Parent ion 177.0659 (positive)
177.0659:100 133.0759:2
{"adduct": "[M+H]+", "neutral_mass": "176.0586", "candidate_formulas": "C9H8N2O2 (+0.3 ppm)", "formula": "C9H8N2O2", "groups": "carboxylic acid, benzene ring, imidazole", "smiles": "Cn1cnc2cc(C(=O)O)ccc21", "instrument": "Orbitrap ID-X", "collision_energy": "20% (normalized)"}
